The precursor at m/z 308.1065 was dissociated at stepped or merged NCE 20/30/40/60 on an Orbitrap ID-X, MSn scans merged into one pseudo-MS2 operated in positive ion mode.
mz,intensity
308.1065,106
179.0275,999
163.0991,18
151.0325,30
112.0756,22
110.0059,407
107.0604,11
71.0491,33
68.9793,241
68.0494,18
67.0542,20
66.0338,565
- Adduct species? [M+H]+
- Possible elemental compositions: C14H17N3O3S (+0.5 ppm), C9H20F3N3OS2 (-2.5 ppm), C15H10FN7 (+3.4 ppm); 25 CHNOPSFCl formulas within 5 ppm
- Molecular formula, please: C14H17N3O3S
- Proposed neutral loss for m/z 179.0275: C6H11NO2
- SMILES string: Cc1nn(C)c2sc(C(=O)N3CCC(CC(=O)O)C3)cc12
